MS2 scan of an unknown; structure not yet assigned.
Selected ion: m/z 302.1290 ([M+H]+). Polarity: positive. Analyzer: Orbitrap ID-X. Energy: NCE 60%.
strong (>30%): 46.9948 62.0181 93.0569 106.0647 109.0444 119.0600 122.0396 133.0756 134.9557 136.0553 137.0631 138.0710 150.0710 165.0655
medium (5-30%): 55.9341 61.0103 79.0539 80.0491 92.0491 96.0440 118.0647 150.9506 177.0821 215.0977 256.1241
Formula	C16H16FN3O2
Groups	carboxylic acid, aniline nitrogen, benzene ring, pyridine, piperazine, aryl fluoride
Smiles	O=C(O)c1cccc(N2CCN(c3ccc(F)cc3)CC2)n1
